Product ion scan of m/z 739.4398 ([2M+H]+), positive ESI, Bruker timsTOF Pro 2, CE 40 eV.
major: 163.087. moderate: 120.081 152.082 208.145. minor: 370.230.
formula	C20H27N5O2
groups	amide, urea, benzene ring, pyrazole
smiles	C(C)(C)(C)n1nc(C2CC2)cc1C(=O)NC(C)c1ccc(NC(N)=O)cc1
name	1-tert-butyl-N-{1-[4-(carbamoylamino)phenyl]ethyl}-3-cyclopropyl-1H-pyrazole-5-carboxamide
